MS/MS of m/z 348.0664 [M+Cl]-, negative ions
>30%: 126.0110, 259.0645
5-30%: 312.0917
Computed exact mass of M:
313.0982
Which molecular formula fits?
C17H16ClN3O
Which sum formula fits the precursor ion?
C17H16Cl2N3O-
Peak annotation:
312.0917 C17H15ClN3O-, 259.0645 C14H12ClN2O-, 126.0110 C6H5ClN-
Structure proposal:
N#CCCN(Cc1ccccc1)C(=O)Nc1ccc(Cl)cc1
Which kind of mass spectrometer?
Orbitrap ID-X
Energy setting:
merged NCE 15/20/60
